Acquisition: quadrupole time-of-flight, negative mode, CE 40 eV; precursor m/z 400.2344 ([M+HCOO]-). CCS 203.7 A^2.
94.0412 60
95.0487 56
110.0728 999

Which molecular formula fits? C20H29N5O. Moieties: amide; tertiary amine; benzene ring; piperidine. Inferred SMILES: CC(C)c1nncn1CCNC(=O)C1CCCCN1Cc1ccccc1.
